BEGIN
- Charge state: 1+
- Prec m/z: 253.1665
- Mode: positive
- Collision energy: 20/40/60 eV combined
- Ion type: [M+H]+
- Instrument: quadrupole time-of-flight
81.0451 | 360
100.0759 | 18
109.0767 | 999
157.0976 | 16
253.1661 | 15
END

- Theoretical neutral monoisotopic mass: 252.1586
- Deduce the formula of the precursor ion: C12H21N4O2+
- Assign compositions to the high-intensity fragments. 109.0767 C6H9N2+; 81.0451 C4H5N2+
- Fragment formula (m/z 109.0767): C6H9N2+
- Interpret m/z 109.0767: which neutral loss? C6H12N2O2
- Provide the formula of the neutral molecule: C12H20N4O2
- Count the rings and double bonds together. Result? 5
- functional_groups: amide, methoxy, tertiary amine, pyrrolidine, pyrazole
- SMILES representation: CCn1cc(CN2CC(OC)CC2C(N)=O)cn1
